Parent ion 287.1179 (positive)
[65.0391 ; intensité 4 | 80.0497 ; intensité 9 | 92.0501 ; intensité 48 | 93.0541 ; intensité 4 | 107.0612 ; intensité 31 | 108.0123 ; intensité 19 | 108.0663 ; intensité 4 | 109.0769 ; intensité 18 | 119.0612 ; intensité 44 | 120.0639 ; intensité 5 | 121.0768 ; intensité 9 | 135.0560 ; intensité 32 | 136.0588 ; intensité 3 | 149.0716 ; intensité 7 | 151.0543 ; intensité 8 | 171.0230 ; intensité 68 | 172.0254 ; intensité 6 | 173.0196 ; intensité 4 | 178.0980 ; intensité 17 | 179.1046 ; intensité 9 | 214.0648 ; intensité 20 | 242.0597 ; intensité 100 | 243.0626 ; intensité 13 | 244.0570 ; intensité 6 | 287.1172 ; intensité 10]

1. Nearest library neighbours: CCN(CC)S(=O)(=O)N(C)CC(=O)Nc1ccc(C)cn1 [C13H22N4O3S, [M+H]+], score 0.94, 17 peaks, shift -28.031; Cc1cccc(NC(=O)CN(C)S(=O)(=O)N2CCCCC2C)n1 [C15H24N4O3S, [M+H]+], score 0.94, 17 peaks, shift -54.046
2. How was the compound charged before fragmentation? [M+H]+
3. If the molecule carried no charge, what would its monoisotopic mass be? 286.1100
4. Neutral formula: C11H18N4O3S
5. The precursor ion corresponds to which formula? C11H19N4O3S+
6. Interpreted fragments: 242.0597 C9H12N3O3S+; 214.0648 C8H12N3O2S+; 135.0560 C7H7N2O+; 119.0612 C7H7N2+; 109.0769 C6H9N2+; 108.0123 C2H6NO2S+; 107.0612 C6H7N2+; 92.0501 C6H6N+
7. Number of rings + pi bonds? 5
8. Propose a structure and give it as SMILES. Cc1ccc(NC(=O)CN(C)S(=O)(=O)N(C)C)nc1
9. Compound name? 2-[(dimethylsulfamoyl)(methyl)amino]-N-(5-methylpyridin-2-yl)acetamide
10. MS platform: Bruker timsTOF Pro 2
11. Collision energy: 20/40/60 eV combined
12. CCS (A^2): 161.3
